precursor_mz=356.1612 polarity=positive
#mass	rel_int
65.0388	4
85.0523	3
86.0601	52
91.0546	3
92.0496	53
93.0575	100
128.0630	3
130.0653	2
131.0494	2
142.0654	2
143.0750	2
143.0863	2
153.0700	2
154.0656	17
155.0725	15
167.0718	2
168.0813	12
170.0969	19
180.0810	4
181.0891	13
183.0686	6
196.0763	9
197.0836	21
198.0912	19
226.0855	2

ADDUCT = [M+H]+
CANDIDATE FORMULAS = C19H21N3O4 (+2.0 ppm), C18H26ClNO4 (-3.1 ppm), C14H30ClN3OS2 (+5.7 ppm), C18H24F2NO2P (+7.5 ppm), C15H17N9O2 (+9.6 ppm); 57 CHNOPSFCl formulas within 10 ppm
FORMULA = C19H21N3O4
FRAGMENTS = 198.0912 C13H12NO+, 197.0836 C13H11NO+, 181.0891 C13H11N+, 170.0969 C12H12N+, 154.0656 C11H8N+, 93.0575 C6H7N+, 92.0496 C6H6N+, 86.0601 C4H8NO+
GROUPS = amide, benzene ring, pyridine, morpholine
SMILES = NC(=O)C1COCCN1C(=O)Cc1cccc(OCc2cccnc2)c1
INSTRUMENT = Bruker timsTOF Pro 2
COLLISION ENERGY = 60 eV
CCS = 173.9
